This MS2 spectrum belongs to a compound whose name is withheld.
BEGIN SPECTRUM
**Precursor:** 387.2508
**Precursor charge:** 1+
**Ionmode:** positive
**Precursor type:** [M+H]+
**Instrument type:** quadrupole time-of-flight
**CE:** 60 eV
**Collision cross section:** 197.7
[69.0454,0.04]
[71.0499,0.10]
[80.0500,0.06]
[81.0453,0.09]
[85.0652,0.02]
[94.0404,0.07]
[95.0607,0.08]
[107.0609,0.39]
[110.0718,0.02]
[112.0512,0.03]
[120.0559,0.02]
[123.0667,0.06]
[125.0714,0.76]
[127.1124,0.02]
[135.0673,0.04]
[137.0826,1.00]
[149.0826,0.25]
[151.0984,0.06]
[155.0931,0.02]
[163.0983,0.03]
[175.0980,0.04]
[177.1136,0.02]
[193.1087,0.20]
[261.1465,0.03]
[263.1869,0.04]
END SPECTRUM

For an [M+H]+ ion, the uncharged species has mass 387.2508 - 1.0073 = 386.2435 Da.
Accurate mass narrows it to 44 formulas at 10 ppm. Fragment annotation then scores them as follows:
C20H30N6O2 +1.3 ppm, 100%
C17H31FN6O3 -1.7 ppm, 99%
C19H34N2O6 +4.8 ppm, 100%
C20H30N6O2 or C19H34N2O6? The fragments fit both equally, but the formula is C20H30N6O2 (+1.3 ppm, RDBE 9).
Product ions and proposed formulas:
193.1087 C9H13N4O+, loss of C11H18N2O
149.0826 C7H9N4+, loss of C13H22N2O2
137.0826 C6H9N4+, loss of C14H22N2O2
125.0714 C6H9N2O+, loss of C14H22N4O
107.0609 C6H7N2+, loss of C14H24N4O2
95.0607 C5H7N2+, loss of C15H24N4O2
94.0404 C4H4N3+, loss of C16H27N3O2
81.0453 C4H5N2+, loss of C16H26N4O2
71.0499 C4H7O+, loss of C16H24N6O
Bond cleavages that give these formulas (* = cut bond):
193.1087 *CC1CN(c2nccc(N*)n2)CCO1
107.0609 *CC(*)Cn1cccn1
95.0607 *C(*)Cn1cccn1
94.0404 *Nc1ccnc(*)n1
It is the C20H30N6O2 compound drawn as CC(C)C1OCCCC1Nc1ccnc(N2CCOC(Cn3cccn3)C2)n1.
